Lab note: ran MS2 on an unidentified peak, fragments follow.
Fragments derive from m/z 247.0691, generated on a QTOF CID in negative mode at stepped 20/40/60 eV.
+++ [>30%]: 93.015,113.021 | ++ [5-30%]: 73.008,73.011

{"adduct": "[M-H]-", "formula": "C13H10F2N2O", "smiles": "Cc1cnccc1NC(=O)c1c(F)cccc1F"}
